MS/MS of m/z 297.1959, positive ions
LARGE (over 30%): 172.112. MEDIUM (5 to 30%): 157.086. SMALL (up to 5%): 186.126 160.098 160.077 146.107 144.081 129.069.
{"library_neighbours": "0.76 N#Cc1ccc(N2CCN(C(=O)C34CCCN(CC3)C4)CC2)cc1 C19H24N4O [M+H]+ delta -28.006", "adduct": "[M+H-H2O]+", "formula": "C19H26N2O2", "precursor_ion": "C19H25N2O+", "fragments": "172.112 C12H14N+, 157.086 C11H11N+, 129.069 C10H9+", "smiles": "Cc1ccc2c(CCNC(=O)C3CCC(O)CC3)cn(C)c2c1", "instrument": "Bruker timsTOF Pro 2", "collision_energy": "40 eV", "ccs": "170.6"}
